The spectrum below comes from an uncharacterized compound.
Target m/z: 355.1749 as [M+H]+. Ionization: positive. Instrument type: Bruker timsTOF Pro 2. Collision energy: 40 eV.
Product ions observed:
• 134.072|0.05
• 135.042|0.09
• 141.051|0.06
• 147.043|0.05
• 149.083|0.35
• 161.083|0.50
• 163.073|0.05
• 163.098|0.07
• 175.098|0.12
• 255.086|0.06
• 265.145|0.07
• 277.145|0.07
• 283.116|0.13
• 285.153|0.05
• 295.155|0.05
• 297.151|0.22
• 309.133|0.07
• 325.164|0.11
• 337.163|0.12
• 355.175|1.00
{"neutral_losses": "H2O (water) to 337.163", "formula": "C17H21F3N4O", "smiles": "Cc1nnc(N2CCC(C(F)(F)F)C3(CCOCC3)C2)c(C#N)c1C"}
